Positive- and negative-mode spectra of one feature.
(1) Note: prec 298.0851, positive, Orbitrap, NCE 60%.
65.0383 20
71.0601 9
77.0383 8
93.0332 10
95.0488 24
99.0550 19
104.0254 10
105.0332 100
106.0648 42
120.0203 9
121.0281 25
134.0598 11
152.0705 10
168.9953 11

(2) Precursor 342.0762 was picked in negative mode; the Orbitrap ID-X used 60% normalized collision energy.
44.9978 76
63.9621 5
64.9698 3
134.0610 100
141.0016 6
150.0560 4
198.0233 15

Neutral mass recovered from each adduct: 297.0778 from 298.0851 as [M+H]+, 297.0780 from 342.0762 as [M+HCOO]-.
{"formula": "C12H15N3O4S", "fragments": "from the [M+HCOO]- precursor, 198.0233 C8H8NO3S-; 141.0016 C6H5O2S-; 134.0610 C8H8NO-; 63.9621 O2S-", "smiles": "CNC(=O)c1cccc(S(=O)(=O)N2CCNC(=O)C2)c1"}
